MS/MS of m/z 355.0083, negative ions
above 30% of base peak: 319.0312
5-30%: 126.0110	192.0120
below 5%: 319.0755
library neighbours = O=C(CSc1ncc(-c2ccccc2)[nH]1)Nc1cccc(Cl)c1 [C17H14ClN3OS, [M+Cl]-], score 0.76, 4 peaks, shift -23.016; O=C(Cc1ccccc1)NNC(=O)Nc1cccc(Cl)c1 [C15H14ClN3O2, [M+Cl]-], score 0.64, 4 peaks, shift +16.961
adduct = [M+Cl]-
candidate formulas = C15H13ClN2O2S (+0.9 ppm), C23H9Cl (-1.2 ppm), C9H17FO7S2 (-3.4 ppm), C11H11F3N4S2 (+3.7 ppm); 49 CHNOPSFCl formulas within 5 ppm
formula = C15H13ClN2O2S
fragments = 319.0312 C15H12ClN2O2S-, 192.0120 C9H6NO2S-, 126.0110 C6H5ClN-
groups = aniline nitrogen, benzene ring, aryl chloride
smiles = c1cc(Cl)ccc1NC(=S)NCc1ccc2c(c1)OCO2
instrument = Orbitrap ID-X
collision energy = NCE 20
